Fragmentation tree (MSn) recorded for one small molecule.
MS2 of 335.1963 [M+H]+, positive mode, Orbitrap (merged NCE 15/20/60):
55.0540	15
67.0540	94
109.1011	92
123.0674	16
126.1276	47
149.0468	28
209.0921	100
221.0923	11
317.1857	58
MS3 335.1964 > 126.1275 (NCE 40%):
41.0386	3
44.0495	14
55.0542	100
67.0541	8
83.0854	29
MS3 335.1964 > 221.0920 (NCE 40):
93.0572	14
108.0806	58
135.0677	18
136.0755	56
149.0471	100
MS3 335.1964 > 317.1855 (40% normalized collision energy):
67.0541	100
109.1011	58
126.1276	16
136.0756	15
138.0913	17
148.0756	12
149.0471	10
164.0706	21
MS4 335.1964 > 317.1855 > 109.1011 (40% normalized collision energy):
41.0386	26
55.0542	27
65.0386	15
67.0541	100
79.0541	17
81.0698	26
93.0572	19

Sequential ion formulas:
C18H27N2O4+ -(C10H11NO4)-> C8H16N+
C18H27N2O4+ -(C7H14O)-> C11H13N2O3+
C18H27N2O4+ -(H2O)-> C18H25N2O3+ -(C10H12N2O3)-> C8H13+
Formula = C18H26N2O4
Smiles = COc1ccc(C)cc1NC(=O)C(=O)NCC(O)C1CCCCC1
